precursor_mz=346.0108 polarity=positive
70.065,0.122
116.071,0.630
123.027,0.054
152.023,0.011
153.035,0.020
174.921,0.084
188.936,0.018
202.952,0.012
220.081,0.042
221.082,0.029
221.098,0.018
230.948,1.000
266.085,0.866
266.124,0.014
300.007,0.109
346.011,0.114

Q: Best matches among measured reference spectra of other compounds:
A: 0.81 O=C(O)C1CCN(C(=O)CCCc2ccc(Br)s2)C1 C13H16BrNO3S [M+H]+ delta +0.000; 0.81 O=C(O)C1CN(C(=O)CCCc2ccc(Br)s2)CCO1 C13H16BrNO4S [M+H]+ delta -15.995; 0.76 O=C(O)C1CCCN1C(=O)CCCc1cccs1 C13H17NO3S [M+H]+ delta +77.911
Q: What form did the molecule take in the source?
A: [M+H]+
Q: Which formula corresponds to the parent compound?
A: C13H16BrNO3S
Q: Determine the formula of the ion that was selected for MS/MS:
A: C13H17BrNO3S+
Q: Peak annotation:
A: 300.007 C12H15BrNOS+, 266.085 C13H16NO3S+, 230.948 C8H8BrOS+, 116.071 C5H10NO2+, 70.065 C4H8N+
Q: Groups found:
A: carboxylic acid, amide, pyrrolidine, thiophene, aryl bromide
Q: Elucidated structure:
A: C(=O)(CCCc1ccc(Br)s1)N1CCCC1C(=O)O
Q: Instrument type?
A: Bruker timsTOF Pro 2
Q: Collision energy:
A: 20 eV
Q: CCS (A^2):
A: 162.7
